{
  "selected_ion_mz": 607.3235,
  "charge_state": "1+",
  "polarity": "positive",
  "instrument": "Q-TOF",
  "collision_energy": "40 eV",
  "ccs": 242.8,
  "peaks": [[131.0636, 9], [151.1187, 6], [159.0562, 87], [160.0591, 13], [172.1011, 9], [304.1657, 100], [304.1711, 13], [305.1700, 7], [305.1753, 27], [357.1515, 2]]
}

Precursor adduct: [2M+H]+. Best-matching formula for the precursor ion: C32H43N6O6+. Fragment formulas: 304.1657 C16H22N3O3+; 159.0562 C9H7N2O+. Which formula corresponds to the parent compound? C16H21N3O3. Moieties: amide; methoxy; benzene ring; morpholine; imidazole. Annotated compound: 5-[3-(2-methoxyethyl)morpholine-4-carbonyl]-1-methyl-1H-1,3-benzodiazole. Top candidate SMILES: COCCC1COCCN1C(=O)c1ccc2c(c1)ncn2C.
